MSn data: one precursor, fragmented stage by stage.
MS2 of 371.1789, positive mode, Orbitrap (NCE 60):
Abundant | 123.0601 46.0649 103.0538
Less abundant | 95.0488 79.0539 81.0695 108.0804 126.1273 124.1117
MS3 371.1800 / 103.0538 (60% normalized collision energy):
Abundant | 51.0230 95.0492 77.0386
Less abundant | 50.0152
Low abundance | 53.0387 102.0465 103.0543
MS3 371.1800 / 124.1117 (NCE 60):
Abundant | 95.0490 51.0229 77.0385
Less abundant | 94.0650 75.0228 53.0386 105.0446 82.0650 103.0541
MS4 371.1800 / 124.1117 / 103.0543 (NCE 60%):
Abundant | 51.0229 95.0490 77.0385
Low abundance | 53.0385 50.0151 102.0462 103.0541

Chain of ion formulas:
C18H28FN2O3S+, minus C10H21FN2O3S gives C8H7+
C18H28FN2O3S+, minus C10H14FNO3S gives C8H14N+, minus H7N gives C8H7+
adduct: [M+H]+
formula: C18H27FN2O3S
smiles: c1cc(CCS(=O)(=O)N2CCOC3CC(N(C)C)CCC32)ccc1F
